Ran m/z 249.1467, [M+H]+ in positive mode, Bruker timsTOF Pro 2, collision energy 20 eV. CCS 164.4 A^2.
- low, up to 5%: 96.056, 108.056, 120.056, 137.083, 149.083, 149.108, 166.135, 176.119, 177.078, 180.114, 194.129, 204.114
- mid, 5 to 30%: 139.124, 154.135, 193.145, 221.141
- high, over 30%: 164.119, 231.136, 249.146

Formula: C11H16N6O
Smiles: CC(C)CCc1cc(NC(=O)c2c[nH]nn2)[nH]n1
